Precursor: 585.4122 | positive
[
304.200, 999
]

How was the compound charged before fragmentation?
[2M+Na]+
Uncharged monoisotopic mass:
281.2103
Which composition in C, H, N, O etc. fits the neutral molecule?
C15H27N3O2
Instrument:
Bruker timsTOF Pro 2
Energy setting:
stepped 20/40/60 eV
Collision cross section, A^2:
254.7
